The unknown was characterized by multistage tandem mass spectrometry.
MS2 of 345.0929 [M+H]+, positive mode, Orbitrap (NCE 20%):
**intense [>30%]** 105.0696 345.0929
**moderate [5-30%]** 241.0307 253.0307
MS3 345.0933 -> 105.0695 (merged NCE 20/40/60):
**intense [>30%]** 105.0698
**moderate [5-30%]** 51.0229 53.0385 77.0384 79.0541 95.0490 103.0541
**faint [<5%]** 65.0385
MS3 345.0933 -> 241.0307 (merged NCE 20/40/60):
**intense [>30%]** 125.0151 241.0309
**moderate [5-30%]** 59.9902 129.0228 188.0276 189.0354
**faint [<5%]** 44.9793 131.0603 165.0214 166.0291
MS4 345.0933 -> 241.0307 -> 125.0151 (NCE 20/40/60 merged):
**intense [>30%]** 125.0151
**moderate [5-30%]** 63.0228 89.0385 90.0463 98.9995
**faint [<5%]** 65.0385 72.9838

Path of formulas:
C17H18ClN4S+ -(C9H9ClN4S)-> C8H9+
C17H18ClN4S+ -(C8H8)-> C9H10ClN4S+ -(C2H4N4S)-> C7H6Cl+
Q: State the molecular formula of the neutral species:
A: C17H17ClN4S
Q: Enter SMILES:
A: Cc1ccccc1CSc1nnc(Cc2ccc(Cl)cc2)n1N
Q: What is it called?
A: 3-(4-chlorobenzyl)-5-[(2-methylbenzyl)sulfanyl]-4H-1,2,4-triazol-4-amine
